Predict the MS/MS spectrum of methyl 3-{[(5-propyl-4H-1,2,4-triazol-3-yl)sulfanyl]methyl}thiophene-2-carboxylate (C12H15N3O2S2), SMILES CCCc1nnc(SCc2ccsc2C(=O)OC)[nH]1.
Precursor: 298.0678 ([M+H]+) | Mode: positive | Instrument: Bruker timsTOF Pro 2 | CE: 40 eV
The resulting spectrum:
97.0108 [7] / 125.0060 [100] / 127.0016 [5]
155.0166 [38] / 157.0135 [2] / 205.0312 [3]
CCS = 163.0
